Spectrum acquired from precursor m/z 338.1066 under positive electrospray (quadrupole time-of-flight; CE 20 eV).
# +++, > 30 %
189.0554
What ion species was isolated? [M+H]+
Formula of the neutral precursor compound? C16H19NO5S
Assign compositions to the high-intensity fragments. 189.0554 C11H9O3+
Rings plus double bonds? 8
Which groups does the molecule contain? amide, sulfone, methoxy, benzene ring, furan
Can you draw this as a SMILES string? COc1ccc2oc(C)c(C(=O)NC3(C)CCS(=O)(=O)C3)c2c1
